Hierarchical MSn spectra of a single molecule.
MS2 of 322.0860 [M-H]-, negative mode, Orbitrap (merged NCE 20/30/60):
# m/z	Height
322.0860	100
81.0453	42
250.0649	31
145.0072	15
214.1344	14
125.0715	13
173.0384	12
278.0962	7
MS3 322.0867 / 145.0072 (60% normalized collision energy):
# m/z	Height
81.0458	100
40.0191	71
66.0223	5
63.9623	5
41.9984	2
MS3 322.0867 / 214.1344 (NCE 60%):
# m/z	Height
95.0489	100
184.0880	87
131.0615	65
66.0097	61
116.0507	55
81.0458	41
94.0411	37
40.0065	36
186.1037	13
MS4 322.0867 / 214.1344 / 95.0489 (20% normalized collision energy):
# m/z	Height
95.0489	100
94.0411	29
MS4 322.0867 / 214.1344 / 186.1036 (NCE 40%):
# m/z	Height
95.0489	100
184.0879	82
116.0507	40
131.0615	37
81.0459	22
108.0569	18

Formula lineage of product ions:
C14H16N3O4S-, minus C10H11NO2 gives C4H5N2O2S-
Neutral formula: C14H17N3O4S. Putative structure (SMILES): CCn1cc(S(=O)(=O)NCc2ccc(C(=O)O)cc2)nc1C.
